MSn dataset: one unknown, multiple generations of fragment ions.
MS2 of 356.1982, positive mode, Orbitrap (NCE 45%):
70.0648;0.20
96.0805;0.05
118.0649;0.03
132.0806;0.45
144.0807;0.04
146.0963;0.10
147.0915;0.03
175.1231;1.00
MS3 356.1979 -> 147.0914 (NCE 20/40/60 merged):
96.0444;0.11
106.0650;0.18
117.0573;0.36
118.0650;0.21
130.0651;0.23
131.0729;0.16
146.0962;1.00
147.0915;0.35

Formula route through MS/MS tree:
C20H26N3O3+ -(C11H15NO3)-> C9H11N2+
adduct: [M+H]+
formula: C20H25N3O3
smiles: COc1ccc(NC(=O)CN2CCC(c3ccccn3)CC2)cc1OC
